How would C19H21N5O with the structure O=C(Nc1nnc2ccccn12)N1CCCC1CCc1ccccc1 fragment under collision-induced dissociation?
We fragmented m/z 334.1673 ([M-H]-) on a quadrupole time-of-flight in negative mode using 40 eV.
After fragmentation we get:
103.030 6 C6H3N2-
118.040 8 C6H4N3-
119.049 2
133.052 43 C6H5N4-
159.032 100 C7H3N4O-
242.129 12
334.166 4 C19H20N5O-
CCS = 187.2
